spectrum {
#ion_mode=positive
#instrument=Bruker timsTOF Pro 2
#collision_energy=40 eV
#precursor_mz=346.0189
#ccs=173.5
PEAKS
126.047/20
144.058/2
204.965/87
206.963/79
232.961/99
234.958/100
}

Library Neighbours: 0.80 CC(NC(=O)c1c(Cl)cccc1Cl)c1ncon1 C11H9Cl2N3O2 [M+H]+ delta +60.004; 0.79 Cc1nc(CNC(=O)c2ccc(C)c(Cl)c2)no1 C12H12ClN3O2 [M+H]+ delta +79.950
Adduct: [M+H]+
Neutral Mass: 345.0113
Formula: C15H12BrN3O2
Fragments: 232.961 C11H6BrO+; 204.965 C10H6Br+; 126.047 C10H6+
Groups: amide; benzene ring; aryl bromide
Smiles: Cc1nc(CNC(=O)c2ccc3cc(Br)ccc3c2)no1
